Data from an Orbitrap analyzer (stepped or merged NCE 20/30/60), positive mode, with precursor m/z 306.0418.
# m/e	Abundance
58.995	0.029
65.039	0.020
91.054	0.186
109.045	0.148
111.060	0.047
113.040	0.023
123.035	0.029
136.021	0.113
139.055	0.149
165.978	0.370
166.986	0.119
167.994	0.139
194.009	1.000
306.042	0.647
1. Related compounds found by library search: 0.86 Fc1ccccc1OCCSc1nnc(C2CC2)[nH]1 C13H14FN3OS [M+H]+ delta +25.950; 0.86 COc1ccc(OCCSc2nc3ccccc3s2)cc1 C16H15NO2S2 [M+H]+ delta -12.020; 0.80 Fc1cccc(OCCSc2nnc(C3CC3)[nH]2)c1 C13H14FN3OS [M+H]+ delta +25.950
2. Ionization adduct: [M+H]+
3. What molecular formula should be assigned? C15H12FNOS2
4. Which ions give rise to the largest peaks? 194.009 C9H8NS2+; 165.978 C7H4NS2+; 139.055 C8H8FO+; 109.045 C7H6F+; 91.054 C7H7+
5. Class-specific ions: 109.045 = fluorobenzyl
6. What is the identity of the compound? Bernzothiazole, 2-[2-(2-fluorophenoxy)ethylthio]-
7. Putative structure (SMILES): Fc1ccccc1OCCSc1nc2ccccc2s1
